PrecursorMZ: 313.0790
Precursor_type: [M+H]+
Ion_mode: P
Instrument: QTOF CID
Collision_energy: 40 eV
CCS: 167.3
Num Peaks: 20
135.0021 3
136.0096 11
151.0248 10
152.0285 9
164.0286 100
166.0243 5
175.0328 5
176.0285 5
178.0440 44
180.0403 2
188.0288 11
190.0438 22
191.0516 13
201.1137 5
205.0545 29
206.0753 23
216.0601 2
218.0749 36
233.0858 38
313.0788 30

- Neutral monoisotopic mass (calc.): 312.0715
- List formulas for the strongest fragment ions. 233.0858 C11H13N4S+; 178.0440 C8H8N3S+; 164.0286 C7H6N3S+
- Peak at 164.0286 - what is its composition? C7H6N3S+
- Best-fit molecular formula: C12H16N4O2S2
- Degrees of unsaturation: 7
- SMILES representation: CS(=O)(=O)NC1CCN(c2ncnc3sccc23)CC1
